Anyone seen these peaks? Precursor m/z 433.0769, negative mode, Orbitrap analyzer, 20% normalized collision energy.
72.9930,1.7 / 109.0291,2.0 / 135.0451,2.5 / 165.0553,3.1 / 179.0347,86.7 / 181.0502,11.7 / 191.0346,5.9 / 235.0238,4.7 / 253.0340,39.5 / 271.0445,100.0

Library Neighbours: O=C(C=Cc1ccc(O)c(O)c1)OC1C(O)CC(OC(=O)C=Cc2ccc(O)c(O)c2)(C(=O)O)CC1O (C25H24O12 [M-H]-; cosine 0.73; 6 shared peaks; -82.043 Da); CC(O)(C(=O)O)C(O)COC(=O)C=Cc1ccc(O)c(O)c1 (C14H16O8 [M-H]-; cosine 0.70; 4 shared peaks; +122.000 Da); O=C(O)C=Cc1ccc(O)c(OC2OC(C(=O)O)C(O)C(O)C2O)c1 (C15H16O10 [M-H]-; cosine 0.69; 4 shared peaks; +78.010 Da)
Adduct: [M-H]-
Neutral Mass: 434.0849
Formula: C20H18O11
Fragments: 271.0445 C11H11O8-; 253.0340 C11H9O7-; 191.0346 C10H7O4-; 181.0502 C9H9O4-; 179.0347 C9H7O4-
Neutral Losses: C9H6O3 (a caffeoyl unit) to 271.0445
Class: Phenylpropanoids and polyketides > Cinnamic acids and derivatives > Hydroxycinnamic acids and derivatives
Np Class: Shikimates and Phenylpropanoids > Phenylpropanoids (C6-C3) > Cinnamic acids and derivatives
Groups: carboxylic acid, ester, phenol, alcohol, benzene ring
Smiles: O=C(C=Cc1ccc(O)c(O)c1)OC(C(=O)O)C(O)(Cc1ccc(O)c(O)c1)C(=O)O
Name: Fukinolic acid
Reported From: Actaea racemosa, Petasites japonicus, Actaea simplex, Actaea japonica and 3 more
